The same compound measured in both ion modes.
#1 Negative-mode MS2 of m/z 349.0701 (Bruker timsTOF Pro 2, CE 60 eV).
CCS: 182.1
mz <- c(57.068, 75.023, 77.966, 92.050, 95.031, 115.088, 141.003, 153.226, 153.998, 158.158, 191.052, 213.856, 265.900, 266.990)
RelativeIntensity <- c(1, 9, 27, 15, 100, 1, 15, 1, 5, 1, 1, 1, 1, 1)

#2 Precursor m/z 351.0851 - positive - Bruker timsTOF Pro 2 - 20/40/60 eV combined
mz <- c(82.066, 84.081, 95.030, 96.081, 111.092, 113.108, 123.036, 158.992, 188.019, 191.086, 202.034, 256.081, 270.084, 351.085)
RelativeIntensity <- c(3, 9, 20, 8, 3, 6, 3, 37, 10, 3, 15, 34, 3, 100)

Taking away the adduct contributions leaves 350.0774 from 349.0701 as [M-H]-; 350.0778 from 351.0851 as [M+H]+.
{"formula": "C13H19FN2O4S2", "fragments": "from the [M+H]+ precursor, 256.081 C12H15FNO2S+; 202.034 C8H9FNO2S+; 158.992 C6H4FO2S+; 95.030 C6H4F+; 84.081 C5H10N+", "smiles": "CS(=O)(=O)NCC1CCCCN1S(=O)(=O)c1ccccc1F"}
